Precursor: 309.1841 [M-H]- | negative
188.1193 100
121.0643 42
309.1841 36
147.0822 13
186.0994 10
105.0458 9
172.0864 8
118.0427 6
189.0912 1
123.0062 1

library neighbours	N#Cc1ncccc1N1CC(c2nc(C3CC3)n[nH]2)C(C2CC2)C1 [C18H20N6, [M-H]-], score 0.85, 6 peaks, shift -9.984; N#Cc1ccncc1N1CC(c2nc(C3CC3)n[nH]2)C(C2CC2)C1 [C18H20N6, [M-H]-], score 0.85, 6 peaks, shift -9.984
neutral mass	310.1906
formula	C17H22N6
fragments	188.1193 C11H14N3-, 172.0864 C10H10N3-, 121.0643 C6H7N3-, 118.0427 C6H4N3-, 105.0458 C6H5N2-
rdbe	10
groups	pyrrolidine
name	2-[(3R,4R)-3-cyclopropyl-4-(3-cyclopropyl-1H-1,2,4-triazol-5-yl)pyrrolidin-1-yl]-3-methylpyrazine
smiles	Cc1nccnc1N1CC(c2nc(C3CC3)n[nH]2)C(C2CC2)C1
instrument	Bruker timsTOF Pro 2
collision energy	40 eV
ccs	194.1
